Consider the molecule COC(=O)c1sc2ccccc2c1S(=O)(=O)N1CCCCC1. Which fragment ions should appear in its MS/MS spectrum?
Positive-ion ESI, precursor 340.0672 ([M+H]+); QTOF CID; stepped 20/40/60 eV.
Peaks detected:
SHORT [<5%]: 161.0067 [C9H5OS+], 137.0062, 254.9788 [C10H7O4S2+], 152.9838 [C7H5S2+], 149.0060 [C8H5OS+], 83.0736 [C5H9N+] | MEDIUM [5-30%]: 224.9682 [C9H5O3S2+], 133.0113 [C8H5S+], 175.9938 [C9H4O2S+], 84.0815 [C5H10N+], 89.0391, 340.0684 [C15H18NO4S2+], 251.9792 [C10H6NO3S2+], 120.0035 | TALL [>30%]: 308.0429 [C14H14NO3S2+]
CCS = 167.8
